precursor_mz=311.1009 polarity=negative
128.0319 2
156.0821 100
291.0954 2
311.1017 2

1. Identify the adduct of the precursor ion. [M-H]-
2. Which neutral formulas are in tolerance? C18H14F2N2O (+2.4 ppm), C8H15F3N8S (-3.4 ppm), C11H25N2O2PS2 (-4.3 ppm); 30 CHNOPSFCl formulas within 5 ppm
3. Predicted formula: C18H14F2N2O
4. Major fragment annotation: 156.0821 C11H10N-
5. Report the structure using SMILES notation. O=C(Nc1cc(F)ccc1F)C(c1ccccc1)n1cccc1
6. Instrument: Orbitrap ID-X
7. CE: NCE 30
